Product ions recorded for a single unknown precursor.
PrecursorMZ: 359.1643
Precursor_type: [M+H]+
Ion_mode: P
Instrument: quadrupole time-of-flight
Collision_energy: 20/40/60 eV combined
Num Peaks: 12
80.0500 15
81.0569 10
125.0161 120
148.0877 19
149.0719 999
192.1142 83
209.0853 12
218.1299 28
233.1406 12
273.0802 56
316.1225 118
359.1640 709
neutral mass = 358.1560
diagnostic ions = 125.0161 = chlorobenzyl
formula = C19H23ClN4O
rdbe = 10
smiles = Cn1nc(C(=O)N2CCN(Cc3cccc(Cl)c3)CC2)cc1C1CC1
name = 1-[(3-chlorophenyl)methyl]-4-(5-cyclopropyl-1-methyl-1H-pyrazole-3-carbonyl)piperazine
